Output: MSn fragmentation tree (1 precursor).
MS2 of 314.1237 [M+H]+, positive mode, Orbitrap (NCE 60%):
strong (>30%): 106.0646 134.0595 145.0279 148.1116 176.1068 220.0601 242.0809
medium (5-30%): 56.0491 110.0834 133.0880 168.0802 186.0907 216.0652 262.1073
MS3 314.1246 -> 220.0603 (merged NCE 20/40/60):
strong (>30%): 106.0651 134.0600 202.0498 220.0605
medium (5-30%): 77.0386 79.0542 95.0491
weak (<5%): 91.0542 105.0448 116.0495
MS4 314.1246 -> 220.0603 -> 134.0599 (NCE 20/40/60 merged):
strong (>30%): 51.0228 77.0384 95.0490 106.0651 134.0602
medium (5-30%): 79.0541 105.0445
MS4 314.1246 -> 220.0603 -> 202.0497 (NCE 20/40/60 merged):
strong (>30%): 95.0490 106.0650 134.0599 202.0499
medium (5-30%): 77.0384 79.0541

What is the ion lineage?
C15H16N5O3+ -(C3H10O3)-> C12H6N5+
FORMULA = C15H15N5O3
SMILES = CC(C)c1ccc2c(c1)c(O)c(C(=O)c1nn[nH]n1)c(=O)n2C
